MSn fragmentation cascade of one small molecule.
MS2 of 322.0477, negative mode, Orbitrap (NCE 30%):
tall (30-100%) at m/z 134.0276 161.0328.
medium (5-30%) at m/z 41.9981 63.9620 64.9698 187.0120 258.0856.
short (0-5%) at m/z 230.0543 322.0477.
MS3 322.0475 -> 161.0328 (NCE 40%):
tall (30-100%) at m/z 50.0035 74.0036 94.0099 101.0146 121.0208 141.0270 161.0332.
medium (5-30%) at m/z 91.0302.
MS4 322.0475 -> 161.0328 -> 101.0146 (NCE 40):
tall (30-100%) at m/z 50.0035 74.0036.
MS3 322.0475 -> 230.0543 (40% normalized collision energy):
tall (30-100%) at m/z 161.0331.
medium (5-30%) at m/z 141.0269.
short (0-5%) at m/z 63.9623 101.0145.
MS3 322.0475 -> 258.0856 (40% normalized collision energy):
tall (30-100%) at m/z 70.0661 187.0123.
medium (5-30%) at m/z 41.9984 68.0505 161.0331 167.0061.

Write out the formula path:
C11H11F3N3O3S- -(C5H7NO3S)-> C6H4F3N2- -(F3H3)-> C6HN2-
C11H11F3N3O3S- -(C2H4O2S)-> C9H7F3N3O-
C11H11F3N3O3S- -(O2S)-> C11H11F3N3O-
1. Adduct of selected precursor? [M-H]-
2. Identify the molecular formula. C11H12F3N3O3S
3. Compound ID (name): 1,1-dioxo-N-[6-(trifluoromethyl)pyridin-3-yl]-1lambda6-thiomorpholine-4-carboxamide
4. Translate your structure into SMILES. O=C(Nc1ccc(C(F)(F)F)nc1)N1CCS(=O)(=O)CC1
